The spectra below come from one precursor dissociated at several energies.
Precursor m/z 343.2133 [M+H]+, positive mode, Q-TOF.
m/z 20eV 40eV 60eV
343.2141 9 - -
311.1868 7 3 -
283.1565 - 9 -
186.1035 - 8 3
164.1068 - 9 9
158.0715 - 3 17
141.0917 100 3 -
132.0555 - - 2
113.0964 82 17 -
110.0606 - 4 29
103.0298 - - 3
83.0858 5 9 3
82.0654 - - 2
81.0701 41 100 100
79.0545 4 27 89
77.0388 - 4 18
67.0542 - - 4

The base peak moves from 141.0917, C8H13O2+, at the lowest energy to 81.0701, C6H9+, at the highest.
Question: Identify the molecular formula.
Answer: C19H26N4O2
Question: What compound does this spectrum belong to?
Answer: 6-({1-[1-(2-methoxyethyl)cyclobutanecarbonyl]piperidin-4-yl}amino)pyridine-3-carbonitrile
Question: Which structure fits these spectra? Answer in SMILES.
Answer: COCCC1(C(=O)N2CCC(Nc3ccc(C#N)cn3)CC2)CCC1
